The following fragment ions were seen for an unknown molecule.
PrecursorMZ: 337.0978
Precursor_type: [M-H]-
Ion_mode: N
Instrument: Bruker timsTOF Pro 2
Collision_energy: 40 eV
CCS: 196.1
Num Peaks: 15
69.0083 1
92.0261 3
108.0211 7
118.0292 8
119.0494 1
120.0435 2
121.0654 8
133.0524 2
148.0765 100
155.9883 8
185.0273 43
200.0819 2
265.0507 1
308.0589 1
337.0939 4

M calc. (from [M-H]-): 337.0978 + 1.0073 = 338.1051 Da
The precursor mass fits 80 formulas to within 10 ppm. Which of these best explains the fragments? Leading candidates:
C14H18N4O4S +0.6 ppm, 99%
C12H20F2N4OS2 +1.2 ppm, 99%
C13H16FN6O2P -1.7 ppm, 99%
C14H16ClFN6O -2.2 ppm, 99%
Result: C14H18N4O4S (+0.6 ppm, RDBE 8). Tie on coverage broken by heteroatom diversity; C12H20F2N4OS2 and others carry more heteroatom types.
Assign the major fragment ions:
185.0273 C8H9O3S-, loss of C6H8N4O
121.0654 C8H9O-, loss of C6H8N4O3S
108.0211 C4H2N3O-, loss of C10H15NO3S
Substructures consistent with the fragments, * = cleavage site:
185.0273 *S(=O)(=O)c1ccc(OCC)cc1
121.0654 *c1ccc(OCC)cc1
108.0211 *c1cn(*)nc1C(N)=O
Spectrum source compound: CCOc1ccc(S(=O)(=O)Nc2cn(CC)nc2C(N)=O)cc1, C14H18N4O4S.
